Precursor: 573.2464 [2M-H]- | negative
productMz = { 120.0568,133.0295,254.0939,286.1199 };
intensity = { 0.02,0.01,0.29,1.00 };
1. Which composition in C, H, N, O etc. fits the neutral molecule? C15H17N3O3
2. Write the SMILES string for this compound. COC(C(=O)N1CCc2[nH]ncc2C1)c1ccc(O)cc1
3. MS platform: Bruker timsTOF Pro 2
4. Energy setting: 20 eV
5. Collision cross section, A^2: 229.2
